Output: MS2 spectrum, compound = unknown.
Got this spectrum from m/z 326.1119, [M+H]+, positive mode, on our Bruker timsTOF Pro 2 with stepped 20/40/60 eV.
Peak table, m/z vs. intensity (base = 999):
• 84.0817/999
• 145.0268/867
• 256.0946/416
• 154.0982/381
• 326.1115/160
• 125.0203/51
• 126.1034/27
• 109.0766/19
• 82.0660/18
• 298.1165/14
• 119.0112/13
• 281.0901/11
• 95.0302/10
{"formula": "C15H14F3N3O2", "smiles": "O=C(Cc1cc(F)c(F)cc1F)N1CCCCC1c1ncon1"}
